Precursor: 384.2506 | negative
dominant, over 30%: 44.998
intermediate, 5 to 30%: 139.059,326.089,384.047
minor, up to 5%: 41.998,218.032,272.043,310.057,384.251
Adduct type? [M+HCOO]-
Which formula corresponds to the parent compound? C18H33N3O3
Formula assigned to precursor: C19H34N3O5-
Structure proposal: CC1CN(C(=O)NCC2CCOC3(CCC3)C2)CC(C)N1CCO
Instrument: Orbitrap ID-X, MSn scans merged into one pseudo-MS2
Which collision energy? merged NCE 15/20/40/60
